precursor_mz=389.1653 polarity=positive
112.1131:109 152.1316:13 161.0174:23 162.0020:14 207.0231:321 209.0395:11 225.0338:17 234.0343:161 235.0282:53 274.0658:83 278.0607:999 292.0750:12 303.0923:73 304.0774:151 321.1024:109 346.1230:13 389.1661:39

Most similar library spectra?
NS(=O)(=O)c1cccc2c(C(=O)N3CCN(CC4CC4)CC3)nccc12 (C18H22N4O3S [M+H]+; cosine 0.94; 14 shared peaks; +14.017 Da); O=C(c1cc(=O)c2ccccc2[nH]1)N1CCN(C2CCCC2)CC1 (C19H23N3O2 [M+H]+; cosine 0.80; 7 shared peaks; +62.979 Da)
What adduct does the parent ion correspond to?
[M+H]+
Formulas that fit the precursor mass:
C17H31Cl2FO4 (-0.8 ppm), C19H24N4O3S (+2.9 ppm), C20H25N2O4P (+7.3 ppm); 111 CHNOPSFCl formulas within 10 ppm
Which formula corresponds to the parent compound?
C19H24N4O3S
What's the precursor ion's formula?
C19H25N4O3S+
Structure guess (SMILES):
NS(=O)(=O)c1cccc2c(C(=O)N3CCN(C4CCCC4)CC3)nccc12
Instrument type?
Bruker timsTOF Pro 2
Energy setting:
40 eV
Collision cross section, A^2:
193.5
